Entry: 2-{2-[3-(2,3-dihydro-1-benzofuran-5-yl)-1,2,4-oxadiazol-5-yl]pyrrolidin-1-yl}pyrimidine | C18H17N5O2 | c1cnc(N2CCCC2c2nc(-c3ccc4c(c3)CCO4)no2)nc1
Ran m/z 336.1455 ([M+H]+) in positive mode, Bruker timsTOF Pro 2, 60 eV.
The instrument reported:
(148.087,100.0) (C8H10N3+)
(146.072,11.1) (C8H8N3+)
(133.064,20.6)
(131.061,5.1) (C8H7N2+)
(121.076,3.5) (C7H9N2+)
(119.061,4.6) (C7H7N2+)
(108.056,3.0) (C5H6N3+)
(106.041,5.7) (C5H4N3+)
(105.045,2.8) (C6H5N2+)
(96.056,2.7) (C4H6N3+)
(79.030,13.9) (C4H3N2+)
(78.034,5.6)
Collision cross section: 181.2
